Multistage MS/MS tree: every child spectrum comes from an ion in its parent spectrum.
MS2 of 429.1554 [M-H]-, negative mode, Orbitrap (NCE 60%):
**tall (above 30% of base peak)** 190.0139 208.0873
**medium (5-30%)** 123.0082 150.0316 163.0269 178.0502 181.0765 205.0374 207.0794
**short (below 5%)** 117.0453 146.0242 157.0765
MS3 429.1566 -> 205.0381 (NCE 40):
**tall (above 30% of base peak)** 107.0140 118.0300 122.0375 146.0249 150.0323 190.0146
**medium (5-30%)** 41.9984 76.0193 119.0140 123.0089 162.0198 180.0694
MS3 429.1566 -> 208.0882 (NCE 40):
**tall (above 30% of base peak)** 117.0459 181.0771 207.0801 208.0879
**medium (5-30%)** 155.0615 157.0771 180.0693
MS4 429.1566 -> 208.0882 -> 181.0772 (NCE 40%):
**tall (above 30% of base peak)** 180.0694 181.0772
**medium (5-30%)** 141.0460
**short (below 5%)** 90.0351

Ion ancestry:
C24H21N4O4- -(C14H14N3)-> C10H7NO4-
C24H21N4O4- -(C11H11NO4)-> C13H10N3- -(CHN)-> C12H9N2-
Molecular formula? C24H22N4O4. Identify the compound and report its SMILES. COc1ccc(C(=O)NCC(=O)Nc2ccc(-n3cnc4ccccc43)cc2)cc1OC.
